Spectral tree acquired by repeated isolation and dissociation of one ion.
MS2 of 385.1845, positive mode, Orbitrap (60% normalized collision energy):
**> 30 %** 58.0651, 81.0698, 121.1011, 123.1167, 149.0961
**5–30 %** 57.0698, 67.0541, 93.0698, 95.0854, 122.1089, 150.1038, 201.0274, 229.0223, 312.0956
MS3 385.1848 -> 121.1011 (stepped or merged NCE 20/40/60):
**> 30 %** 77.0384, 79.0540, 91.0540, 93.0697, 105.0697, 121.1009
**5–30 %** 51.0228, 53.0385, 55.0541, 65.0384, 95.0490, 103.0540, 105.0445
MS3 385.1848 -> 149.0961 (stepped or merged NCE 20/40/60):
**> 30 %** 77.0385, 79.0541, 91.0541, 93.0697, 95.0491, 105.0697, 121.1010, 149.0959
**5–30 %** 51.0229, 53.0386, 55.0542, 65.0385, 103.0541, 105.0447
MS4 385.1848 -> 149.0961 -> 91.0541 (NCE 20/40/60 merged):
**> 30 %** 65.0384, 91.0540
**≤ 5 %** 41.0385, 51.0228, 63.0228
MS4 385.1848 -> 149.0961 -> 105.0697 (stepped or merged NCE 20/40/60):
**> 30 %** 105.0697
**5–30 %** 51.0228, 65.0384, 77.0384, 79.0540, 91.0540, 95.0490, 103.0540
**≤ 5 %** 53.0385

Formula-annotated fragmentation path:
C19H34BrN2O+ -(C10H21BrN2O)-> C9H13+
C19H34BrN2O+ -(C9H21BrN2)-> C10H13O+ -(C3H6O)-> C7H7+
C19H34BrN2O+ -(C9H21BrN2)-> C10H13O+ -(C2H4O)-> C8H9+
- Adduct: [M+H]+
- Identify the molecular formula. C19H33BrN2O
- Deduced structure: C1(C)(C)C2(C)CCC1(C(=O)NC1CC(C)(C)NC(C)(C)C1)C2Br
